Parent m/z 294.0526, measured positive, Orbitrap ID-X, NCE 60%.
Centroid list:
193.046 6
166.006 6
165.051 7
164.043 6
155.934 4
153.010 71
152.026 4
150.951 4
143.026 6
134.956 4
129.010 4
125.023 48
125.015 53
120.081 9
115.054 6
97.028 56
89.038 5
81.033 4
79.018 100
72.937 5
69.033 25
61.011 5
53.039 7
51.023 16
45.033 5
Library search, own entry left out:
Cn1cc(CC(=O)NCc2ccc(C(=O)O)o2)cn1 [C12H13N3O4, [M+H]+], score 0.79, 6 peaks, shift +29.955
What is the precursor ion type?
[M+H]+
Molecule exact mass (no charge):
293.0455
Candidate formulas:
C18H6F3N (+0.3 ppm), C14H12ClNO4 (-0.6 ppm), C13H12FN3S2 (-1.2 ppm), C10H13FNO6P (-3.9 ppm), C11H13ClFNO5 (-4.5 ppm); 26 CHNOPSFCl formulas within 5 ppm
Neutral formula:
C14H12ClNO4
Peak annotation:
153.010 C8H6ClO+; 97.028 C5H5O2+; 79.018 C5H3O+
What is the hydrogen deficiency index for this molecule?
9
Annotated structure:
Cc1cc(Cl)ccc1C(=O)NCc1ccc(C(=O)O)o1
What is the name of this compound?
5-{[(4-chloro-2-methylphenyl)formamido]methyl}furan-2-carboxylic acid
